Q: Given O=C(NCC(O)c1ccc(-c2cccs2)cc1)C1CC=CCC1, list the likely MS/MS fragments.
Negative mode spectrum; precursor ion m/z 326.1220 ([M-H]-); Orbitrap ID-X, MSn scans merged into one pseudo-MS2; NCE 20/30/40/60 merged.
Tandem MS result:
41.9983 22
58.0297 26
84.0090 39
118.0664 3
120.0818 17
148.0766 36
159.0267 12
166.0868 100
187.0219 15
189.0374 18
242.1175 6
326.1208 94
